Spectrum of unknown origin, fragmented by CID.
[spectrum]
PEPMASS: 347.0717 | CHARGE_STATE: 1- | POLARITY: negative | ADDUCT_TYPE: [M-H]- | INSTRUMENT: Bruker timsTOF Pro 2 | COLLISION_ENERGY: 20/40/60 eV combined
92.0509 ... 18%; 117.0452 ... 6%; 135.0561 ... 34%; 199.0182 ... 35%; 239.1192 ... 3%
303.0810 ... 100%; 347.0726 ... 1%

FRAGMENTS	303.0810 C15H15N2O3S-, 199.0182 C7H7N2O3S-, 92.0509 C6H6N-
NEUTRAL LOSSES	CO2 (carbon dioxide) to 303.0810
FORMULA	C16H16N2O5S
RDBE	10
SMILES	NC(=O)c1ccc(S(=O)(=O)NCc2ccccc2CC(=O)O)cc1
NAME	2-{2-[(4-carbamoylbenzenesulfonamido)methyl]phenyl}acetic acid
